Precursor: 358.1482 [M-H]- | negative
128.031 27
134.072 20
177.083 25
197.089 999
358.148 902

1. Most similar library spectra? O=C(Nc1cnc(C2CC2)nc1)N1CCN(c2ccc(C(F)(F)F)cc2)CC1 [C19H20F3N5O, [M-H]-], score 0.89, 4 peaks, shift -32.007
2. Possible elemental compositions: C18H19F2N5O (-0.8 ppm), C15H28F3NOS2 (-2.7 ppm), C19H28Cl2FN (-7.8 ppm); 62 CHNOPSFCl formulas within 10 ppm
3. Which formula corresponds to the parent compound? C18H19F2N5O
4. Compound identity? N-(2-cyclopropylpyrimidin-5-yl)-4-(2,5-difluorophenyl)piperazine-1-carboxamide
5. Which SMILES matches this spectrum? O=C(Nc1cnc(C2CC2)nc1)N1CCN(c2cc(F)ccc2F)CC1
6. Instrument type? Bruker timsTOF Pro 2
7. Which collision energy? 20 eV
8. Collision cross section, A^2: 201.6
